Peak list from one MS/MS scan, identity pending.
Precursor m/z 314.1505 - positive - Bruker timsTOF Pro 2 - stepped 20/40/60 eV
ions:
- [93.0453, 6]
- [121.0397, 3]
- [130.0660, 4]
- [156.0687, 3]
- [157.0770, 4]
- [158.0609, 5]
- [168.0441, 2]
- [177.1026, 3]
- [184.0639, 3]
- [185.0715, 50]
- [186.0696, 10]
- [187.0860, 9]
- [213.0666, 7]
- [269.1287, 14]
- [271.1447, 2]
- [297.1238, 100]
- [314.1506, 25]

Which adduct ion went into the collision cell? [M+H]+
Neutral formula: C17H19N3O3
Enter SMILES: CCC(C)C(=O)Nc1ccc(Oc2cccc(C(N)=O)c2)nc1
